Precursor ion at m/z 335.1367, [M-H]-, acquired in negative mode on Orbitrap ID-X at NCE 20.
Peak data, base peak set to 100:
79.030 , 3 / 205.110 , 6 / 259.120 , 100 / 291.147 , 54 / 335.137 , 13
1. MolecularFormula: C15H20N4O5
2. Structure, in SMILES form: COCCC(=O)N1CCC(NC(=O)c2cnc(C(=O)O)cn2)CC1
